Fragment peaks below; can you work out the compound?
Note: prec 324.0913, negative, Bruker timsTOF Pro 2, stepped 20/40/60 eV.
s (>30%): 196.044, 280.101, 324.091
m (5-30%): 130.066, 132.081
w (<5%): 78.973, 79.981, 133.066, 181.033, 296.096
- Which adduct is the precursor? [M-H]-
- If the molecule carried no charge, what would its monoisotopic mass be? 325.0984
- Annotate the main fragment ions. 280.101 C14H18NO3S-, 196.044 C9H10NO2S-, 181.033 C9H9O2S-, 79.981 H2NO2S-
- Write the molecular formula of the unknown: C15H19NO5S
- Groups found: carboxylic acid, alcohol, sulfonamide, benzene ring, piperidine
- Please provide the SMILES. O=C(O)C1(O)CCCN(S(=O)(=O)c2ccc3c(c2)CCC3)C1
